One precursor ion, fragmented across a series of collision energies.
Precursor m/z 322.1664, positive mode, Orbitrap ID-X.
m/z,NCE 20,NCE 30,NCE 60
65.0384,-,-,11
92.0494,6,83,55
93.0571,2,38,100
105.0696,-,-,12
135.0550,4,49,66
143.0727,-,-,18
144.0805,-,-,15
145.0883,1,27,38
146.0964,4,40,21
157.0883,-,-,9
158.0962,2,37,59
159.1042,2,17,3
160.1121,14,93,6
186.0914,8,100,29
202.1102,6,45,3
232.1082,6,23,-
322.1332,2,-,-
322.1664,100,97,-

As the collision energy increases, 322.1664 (C18H20N5O+) gives way to 93.0571 (C6H7N+) as the dominant ion.
Q: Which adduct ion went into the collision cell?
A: [M+H]+
Q: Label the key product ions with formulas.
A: 135.0550 C7H7N2O+, 105.0696 C8H9+, 93.0571 C6H7N+, 92.0494 C6H6N+
Q: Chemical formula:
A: C18H19N5O
Q: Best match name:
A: 1-(2,4-dimethylphenyl)-5-methyl-N-(pyridin-3-ylmethyl)-1H-1,2,3-triazole-4-carboxamide
Q: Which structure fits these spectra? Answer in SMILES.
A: Cc1ccc(-n2nnc(C(=O)NCc3cccnc3)c2C)c(C)c1
